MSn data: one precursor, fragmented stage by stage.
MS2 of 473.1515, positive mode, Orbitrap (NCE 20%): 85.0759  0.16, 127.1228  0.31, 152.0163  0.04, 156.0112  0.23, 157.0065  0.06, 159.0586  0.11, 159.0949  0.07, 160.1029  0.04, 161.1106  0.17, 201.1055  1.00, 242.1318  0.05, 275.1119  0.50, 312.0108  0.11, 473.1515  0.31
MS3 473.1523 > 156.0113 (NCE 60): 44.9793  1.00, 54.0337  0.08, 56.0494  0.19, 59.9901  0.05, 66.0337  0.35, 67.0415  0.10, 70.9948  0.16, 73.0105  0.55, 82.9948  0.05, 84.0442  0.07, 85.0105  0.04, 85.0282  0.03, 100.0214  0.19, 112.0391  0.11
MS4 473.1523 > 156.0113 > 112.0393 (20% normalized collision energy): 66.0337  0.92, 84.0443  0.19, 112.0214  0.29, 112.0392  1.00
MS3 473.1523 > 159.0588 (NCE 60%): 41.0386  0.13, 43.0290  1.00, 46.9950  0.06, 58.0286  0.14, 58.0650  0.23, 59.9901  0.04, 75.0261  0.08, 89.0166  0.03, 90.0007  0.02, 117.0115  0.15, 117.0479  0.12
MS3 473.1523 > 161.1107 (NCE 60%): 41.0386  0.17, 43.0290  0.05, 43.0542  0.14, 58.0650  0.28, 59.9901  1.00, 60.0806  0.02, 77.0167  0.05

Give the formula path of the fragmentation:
C19H29N4O6S2+ -(C13H23N3O4S)-> C6H6NO2S+ -(CS)-> C5H6NO2+
C19H29N4O6S2+ -(C13H18N2O5S)-> C6H11N2OS+
C19H29N4O6S2+ -(C12H12N2O6S)-> C7H17N2S+
adduct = [M+H]+
formula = C19H28N4O6S2
smiles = CC(=O)OCC1=C(C(=O)O)N2C(=O)C(NC(=O)CSC(=NC(C)C)NC(C)C)C2SC1
name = Cefathiamidine
